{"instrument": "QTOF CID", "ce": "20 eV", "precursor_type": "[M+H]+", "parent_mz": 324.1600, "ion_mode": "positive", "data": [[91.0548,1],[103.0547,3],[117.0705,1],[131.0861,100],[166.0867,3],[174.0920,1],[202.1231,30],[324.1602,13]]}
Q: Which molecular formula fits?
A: C20H21NO3
Q: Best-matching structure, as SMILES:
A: O=C(N1CCOc2ccc(O)cc2C1)C1(c2ccccc2)CCC1
Q: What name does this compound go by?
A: 4-(1-phenylcyclobutanecarbonyl)-2,3,4,5-tetrahydro-1,4-benzoxazepin-7-ol
